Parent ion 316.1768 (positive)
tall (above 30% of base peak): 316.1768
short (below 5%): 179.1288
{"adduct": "[M+H]+", "candidate_formulas": "C16H21N5O2 (0.0 ppm), C13H25ClF3N3 (+1.9 ppm), C11H21F4N5O (+4.1 ppm), C15H25NO6 (+4.2 ppm); 12 CHNOPSFCl formulas within 5 ppm", "formula": "C16H21N5O2", "smiles": "Cc1cc(N(C)C)nc(N2CCN(C(=O)c3ccco3)CC2)n1", "name": "2-[4-(furan-2-carbonyl)piperazin-1-yl]-N,N,6-trimethylpyrimidin-4-amine", "instrument": "Orbitrap ID-X", "collision_energy": "NCE 20"}
